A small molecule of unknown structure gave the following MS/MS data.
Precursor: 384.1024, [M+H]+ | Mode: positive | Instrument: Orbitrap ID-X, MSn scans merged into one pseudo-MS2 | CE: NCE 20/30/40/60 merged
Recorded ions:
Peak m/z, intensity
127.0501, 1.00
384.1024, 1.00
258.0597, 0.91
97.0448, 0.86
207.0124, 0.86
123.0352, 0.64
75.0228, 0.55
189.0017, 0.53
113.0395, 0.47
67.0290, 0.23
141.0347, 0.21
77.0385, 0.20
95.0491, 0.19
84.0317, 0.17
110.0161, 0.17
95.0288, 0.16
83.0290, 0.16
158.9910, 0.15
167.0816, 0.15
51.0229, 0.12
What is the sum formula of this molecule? C16H18FN3O5S
Identify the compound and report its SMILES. COc1cncc(OC2CCN(S(=O)(=O)c3cc(F)ccc3OC)C2)n1
